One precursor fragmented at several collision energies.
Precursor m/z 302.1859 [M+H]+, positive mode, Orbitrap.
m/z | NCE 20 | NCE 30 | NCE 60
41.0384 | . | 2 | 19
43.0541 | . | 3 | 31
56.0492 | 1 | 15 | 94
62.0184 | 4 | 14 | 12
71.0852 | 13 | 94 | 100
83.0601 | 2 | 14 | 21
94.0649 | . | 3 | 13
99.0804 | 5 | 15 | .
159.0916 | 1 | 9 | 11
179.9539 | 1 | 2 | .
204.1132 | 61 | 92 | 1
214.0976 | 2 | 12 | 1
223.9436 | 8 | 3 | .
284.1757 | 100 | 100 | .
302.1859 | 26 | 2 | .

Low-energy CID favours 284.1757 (C17H22N3O+), whereas high-energy CID favours 71.0852 (C5H11+).
1. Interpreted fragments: 284.1757 C17H22N3O+; 214.0976 C12H12N3O+; 204.1132 C11H14N3O+; 159.0916 C10H11N2+; 99.0804 C6H11O+; 94.0649 C6H8N+; 83.0601 C4H7N2+; 71.0852 C5H11+
2. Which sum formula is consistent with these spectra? C17H23N3O2
3. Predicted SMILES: CCCC(C)C(=O)Nc1c(C)n(C)n(-c2ccccc2)c1=O
